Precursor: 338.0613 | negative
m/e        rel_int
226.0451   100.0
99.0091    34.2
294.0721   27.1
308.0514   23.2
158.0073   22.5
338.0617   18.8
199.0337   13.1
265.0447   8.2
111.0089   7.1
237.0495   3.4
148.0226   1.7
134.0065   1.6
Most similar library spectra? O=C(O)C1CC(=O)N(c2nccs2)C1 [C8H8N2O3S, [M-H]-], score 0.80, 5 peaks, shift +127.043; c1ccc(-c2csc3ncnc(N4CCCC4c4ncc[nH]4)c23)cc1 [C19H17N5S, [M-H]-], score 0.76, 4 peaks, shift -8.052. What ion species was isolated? [M-H]-. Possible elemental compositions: C10H19ClN5O2PS (0.0 ppm), C10H18F4NO3PS (+1.4 ppm), C17H13N3O3S (+2.4 ppm), C15H18NO4PS (-2.5 ppm), C10H15F5NO4P (+7.9 ppm); 95 CHNOPSFCl formulas within 10 ppm. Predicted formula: C17H13N3O3S. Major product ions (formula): 294.0721 C16H12N3OS-; 226.0451 C12H8N3S-; 99.0091 C4H3O3-. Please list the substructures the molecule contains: lactone; amide; benzene ring; pyridine; thiazole. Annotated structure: O=C1CC(C(=O)Nc2ccc(-c3nc4ccccc4s3)cn2)CO1. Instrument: Bruker timsTOF Pro 2. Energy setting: 20/40/60 eV combined. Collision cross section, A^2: 183.8.
